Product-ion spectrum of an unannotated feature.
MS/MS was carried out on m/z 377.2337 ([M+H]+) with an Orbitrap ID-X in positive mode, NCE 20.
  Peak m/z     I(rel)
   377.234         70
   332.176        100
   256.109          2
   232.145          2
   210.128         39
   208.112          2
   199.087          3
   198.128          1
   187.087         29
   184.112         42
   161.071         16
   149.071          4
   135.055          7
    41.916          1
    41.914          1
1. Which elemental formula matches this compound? C23H28N4O
2. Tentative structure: CCc1cccc2c(C3CCN(c4ncccc4C(=O)N(C)C)CC3)c[nH]c12
